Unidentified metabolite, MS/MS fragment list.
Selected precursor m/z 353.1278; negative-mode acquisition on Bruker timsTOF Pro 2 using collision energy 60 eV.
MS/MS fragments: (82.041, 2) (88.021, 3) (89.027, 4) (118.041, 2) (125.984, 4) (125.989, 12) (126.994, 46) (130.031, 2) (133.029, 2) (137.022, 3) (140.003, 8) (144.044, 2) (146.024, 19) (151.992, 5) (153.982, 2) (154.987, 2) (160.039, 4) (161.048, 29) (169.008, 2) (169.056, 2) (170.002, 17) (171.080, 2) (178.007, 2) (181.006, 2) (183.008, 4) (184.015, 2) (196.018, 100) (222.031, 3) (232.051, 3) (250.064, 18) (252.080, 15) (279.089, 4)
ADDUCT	[M-H]-
NEUTRAL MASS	354.1346
PRECURSOR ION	C17H22ClN2O4-
FRAGMENTS	250.064 C13H13ClNO2-; 196.018 C9H7ClNO2-; 170.002 C7H5ClNO2-; 146.024 C8H4NO2-; 126.994 C6H4ClO-
FORMULA	C17H23ClN2O4
RDBE	7
GROUPS	carboxylic acid, amide, methoxy, tertiary amine, benzene ring, aryl chloride
NAME	2-{[1-(4-chloro-2-methoxybenzoyl)azepan-4-yl](methyl)amino}acetic acid
SMILES	COc1cc(Cl)ccc1C(=O)N1CCCC(N(C)CC(=O)O)CC1
